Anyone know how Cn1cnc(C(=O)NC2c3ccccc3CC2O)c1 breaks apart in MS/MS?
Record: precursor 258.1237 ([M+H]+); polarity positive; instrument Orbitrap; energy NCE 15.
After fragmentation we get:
+++ 30-100%:
126.0659
++ 5-30%:
127.0499 133.0646
+ 0-5%:
258.1240 109.0396
